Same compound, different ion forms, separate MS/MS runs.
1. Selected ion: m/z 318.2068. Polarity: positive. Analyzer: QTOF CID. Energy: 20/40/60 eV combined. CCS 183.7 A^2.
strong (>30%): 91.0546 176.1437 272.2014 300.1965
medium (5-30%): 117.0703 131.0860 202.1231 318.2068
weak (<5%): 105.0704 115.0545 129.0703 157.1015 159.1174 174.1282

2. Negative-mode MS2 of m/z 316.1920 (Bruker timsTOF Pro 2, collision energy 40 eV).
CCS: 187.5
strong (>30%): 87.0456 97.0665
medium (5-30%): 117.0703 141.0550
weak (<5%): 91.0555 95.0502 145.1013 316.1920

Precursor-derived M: 317.1995 from 318.2068 as [M+H]+; 317.1993 from 316.1920 as [M-H]-.
{"formula": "C19H27NO3", "fragments": "from the [M-H]- precursor, 141.0550 C7H9O3-, 117.0703 C9H9-, 97.0665 C6H9O-, 91.0555 C7H7-", "smiles": "CC(C)(CCC(=O)O)C(=O)N1CCC(Cc2ccccc2)CC1", "name": "5-(4-benzylpiperidin-1-yl)-4,4-dimethyl-5-oxopentanoic acid"}
